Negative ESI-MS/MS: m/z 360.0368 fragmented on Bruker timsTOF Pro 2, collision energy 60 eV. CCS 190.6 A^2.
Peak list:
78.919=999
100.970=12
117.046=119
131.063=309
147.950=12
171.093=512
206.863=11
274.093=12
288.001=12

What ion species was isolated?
[M-H]-
Neutral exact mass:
361.0426
Which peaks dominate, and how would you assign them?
171.093 C11H11N2-, 131.063 C8H7N2-, 117.046 C7H5N2-, 78.919 Br-
Precursor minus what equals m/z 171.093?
C5H4BrNO2
Diagnostic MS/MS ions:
78.919 = bromide
Which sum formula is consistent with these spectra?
C16H16BrN3O2
Substructure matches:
amide; benzene ring; furan; imidazole; aryl bromide
Molecular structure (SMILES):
CC(C)C(NC(=O)c1ccc(Br)o1)c1nc2ccccc2[nH]1
